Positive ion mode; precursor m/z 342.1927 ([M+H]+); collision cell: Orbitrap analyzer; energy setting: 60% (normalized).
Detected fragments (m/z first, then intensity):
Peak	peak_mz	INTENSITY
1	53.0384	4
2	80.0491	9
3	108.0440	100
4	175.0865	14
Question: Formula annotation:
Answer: C18H23N5O2
Question: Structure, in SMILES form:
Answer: c1cncc(C(=O)N2CCN(Cc3ccc(OCCC)nc3)CC2)n1
Question: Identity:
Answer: 2-{4-[(6-PROPOXYPYRIDIN-3-YL)METHYL]PIPERAZINE-1-CARBONYL}PYRAZINE
